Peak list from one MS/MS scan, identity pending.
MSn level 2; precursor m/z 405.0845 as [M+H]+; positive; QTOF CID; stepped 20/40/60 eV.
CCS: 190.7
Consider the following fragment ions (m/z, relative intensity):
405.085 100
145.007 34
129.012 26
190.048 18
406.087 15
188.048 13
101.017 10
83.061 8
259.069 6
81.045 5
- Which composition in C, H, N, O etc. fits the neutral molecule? C15H15F3N4O4S
- Assigned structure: Cn1cnc(S(=O)(=O)NC2CCN(c3cccc(OC(F)(F)F)c3)C2=O)c1
